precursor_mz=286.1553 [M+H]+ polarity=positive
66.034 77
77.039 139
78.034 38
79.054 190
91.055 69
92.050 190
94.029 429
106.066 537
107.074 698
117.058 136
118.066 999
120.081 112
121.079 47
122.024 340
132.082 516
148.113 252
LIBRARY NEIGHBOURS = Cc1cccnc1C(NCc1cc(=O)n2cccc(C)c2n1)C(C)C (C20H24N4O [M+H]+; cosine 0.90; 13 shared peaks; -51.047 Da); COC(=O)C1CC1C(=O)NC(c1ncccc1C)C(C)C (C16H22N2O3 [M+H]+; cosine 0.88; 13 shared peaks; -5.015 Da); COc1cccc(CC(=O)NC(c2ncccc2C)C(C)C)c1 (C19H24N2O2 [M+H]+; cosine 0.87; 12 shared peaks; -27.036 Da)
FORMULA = C16H19N3O2
NAME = 6-hydroxy-N-[2-methyl-1-(3-methylpyridin-2-yl)propyl]pyridine-3-carboxamide
SMILES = Cc1cccnc1C(NC(=O)c1ccc(O)nc1)C(C)C
INSTRUMENT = Bruker timsTOF Pro 2
COLLISION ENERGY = 60 eV
CCS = 168.3
